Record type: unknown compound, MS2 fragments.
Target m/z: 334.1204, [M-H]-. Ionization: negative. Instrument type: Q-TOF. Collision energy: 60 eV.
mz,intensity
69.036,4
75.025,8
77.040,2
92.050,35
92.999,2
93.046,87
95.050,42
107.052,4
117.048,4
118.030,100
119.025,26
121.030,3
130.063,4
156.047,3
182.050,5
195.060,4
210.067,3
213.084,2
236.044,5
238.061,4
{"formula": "C19H17N3O3", "smiles": "c1(NC(=O)c2ccc(NC(=O)c3ccc(CC)o3)cc2)cccnc1"}
